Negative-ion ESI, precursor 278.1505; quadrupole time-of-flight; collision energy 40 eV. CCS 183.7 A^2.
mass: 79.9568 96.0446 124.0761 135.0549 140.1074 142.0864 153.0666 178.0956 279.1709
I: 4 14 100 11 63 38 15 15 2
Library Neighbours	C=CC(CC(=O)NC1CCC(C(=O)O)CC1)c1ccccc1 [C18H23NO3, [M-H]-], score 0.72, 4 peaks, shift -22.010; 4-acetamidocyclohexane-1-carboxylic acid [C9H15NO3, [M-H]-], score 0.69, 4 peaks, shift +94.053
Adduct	[M-H]-
Candidate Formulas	C9H22ClN7O (+1.2 ppm), C14H21N3O3 (-1.8 ppm), C12H26NO4P (-7.8 ppm); 11 CHNOPSFCl formulas within 10 ppm
Formula	C14H21N3O3
Groups	carboxylic acid; amide; pyrazole
Smiles	Cn1cc(CCC(=O)NC2CCC(C(=O)O)CC2)cn1
